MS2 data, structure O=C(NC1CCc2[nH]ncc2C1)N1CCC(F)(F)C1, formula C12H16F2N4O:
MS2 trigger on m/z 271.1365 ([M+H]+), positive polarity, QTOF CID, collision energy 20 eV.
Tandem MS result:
   Product m/z           Int.     Annotation
       108.063              3       C4H8F2N+
       121.077             76
       134.042             12      C5H6F2NO+
       151.069              5     C5H9F2N2O+
       164.083             23      C8H10N3O+
       254.110              7   C12H14F2N3O+
       271.137            100   C12H17F2N4O+
